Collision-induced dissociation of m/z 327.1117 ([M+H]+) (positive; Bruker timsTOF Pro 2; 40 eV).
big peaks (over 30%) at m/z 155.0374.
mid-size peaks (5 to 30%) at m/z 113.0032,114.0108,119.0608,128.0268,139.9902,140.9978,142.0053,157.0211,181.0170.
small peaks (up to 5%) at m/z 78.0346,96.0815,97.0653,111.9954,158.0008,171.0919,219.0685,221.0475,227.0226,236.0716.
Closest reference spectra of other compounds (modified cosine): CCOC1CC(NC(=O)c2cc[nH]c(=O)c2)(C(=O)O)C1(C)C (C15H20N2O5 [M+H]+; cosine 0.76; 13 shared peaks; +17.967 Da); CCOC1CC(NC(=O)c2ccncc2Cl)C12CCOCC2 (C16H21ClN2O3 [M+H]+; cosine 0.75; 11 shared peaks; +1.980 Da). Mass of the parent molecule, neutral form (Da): 326.1033. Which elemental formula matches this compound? C15H19ClN2O4. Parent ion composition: C15H20ClN2O4+. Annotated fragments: 181.0170 C8H6ClN2O+; 155.0374 C7H8ClN2+; 142.0053 C6H5ClNO+; 139.9902 C6H3ClNO+; 114.0108 C5H5ClN+. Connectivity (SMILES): CCOC1CC(NC(=O)c2ccncc2Cl)(C(=O)O)C1(C)C.
